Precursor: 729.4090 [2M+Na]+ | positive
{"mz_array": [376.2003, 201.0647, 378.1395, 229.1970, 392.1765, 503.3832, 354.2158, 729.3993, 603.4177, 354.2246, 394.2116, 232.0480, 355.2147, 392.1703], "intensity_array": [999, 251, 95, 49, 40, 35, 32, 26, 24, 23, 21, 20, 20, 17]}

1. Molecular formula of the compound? C21H27N3O2
2. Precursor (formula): C42H54N6NaO4+
3. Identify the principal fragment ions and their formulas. 376.2003 C21H27N3NaO2+, 201.0647 C11H9N2O2+
4. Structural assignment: CCc1c(C(=O)N2C(C)CC(c3ccccc3)C2C)[nH]c(C)c1C(N)=O
5. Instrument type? Bruker timsTOF Pro 2
6. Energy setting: 20/40/60 eV combined
7. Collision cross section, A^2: 270.9
